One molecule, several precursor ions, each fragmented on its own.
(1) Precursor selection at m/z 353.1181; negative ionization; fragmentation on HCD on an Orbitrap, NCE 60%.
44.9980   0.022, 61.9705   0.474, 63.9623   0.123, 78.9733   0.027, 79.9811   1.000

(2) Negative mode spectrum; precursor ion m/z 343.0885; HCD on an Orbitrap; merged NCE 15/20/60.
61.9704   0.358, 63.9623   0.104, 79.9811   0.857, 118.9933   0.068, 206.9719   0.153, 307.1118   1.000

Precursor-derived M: 308.1199 from 353.1181 as [M+HCOO]-, 308.1191 from 343.0885 as [M+Cl]-.
FORMULA: C15H20N2O3S
FRAGMENTS: from the [M+HCOO]- precursor, 79.9811 H2NO2S-, 63.9623 O2S-, 61.9705 NOS-
SMILES: Cc1cccc(C2(C(=O)N3CCC(S(N)(=O)=O)C3)CC2)c1
